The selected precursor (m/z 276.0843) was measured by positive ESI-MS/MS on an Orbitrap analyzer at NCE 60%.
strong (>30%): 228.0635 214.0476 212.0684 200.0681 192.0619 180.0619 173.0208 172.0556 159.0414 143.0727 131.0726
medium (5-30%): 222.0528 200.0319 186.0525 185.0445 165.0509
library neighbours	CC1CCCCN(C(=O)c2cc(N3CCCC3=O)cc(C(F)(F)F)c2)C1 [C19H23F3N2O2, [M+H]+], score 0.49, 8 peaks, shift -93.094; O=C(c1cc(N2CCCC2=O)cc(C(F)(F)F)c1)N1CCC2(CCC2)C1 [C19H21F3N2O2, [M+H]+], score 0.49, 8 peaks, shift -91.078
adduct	[M+H]+
formula	C12H12F3NO3
fragments	228.0635 C11H9F3NO+; 212.0684 C11H9F3N+; 200.0681 C10H9F3N+; 180.0619 C10H8F2N+; 143.0727 C10H9N+
smiles	O=C(O)c1cc(C(F)(F)F)ccc1N1CCOCC1
